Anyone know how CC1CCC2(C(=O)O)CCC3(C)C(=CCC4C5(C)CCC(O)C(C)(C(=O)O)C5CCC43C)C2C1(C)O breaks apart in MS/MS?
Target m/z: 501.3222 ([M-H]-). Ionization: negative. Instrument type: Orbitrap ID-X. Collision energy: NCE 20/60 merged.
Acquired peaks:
71.0499	9
379.2985	10
439.3193	16
501.3204	100
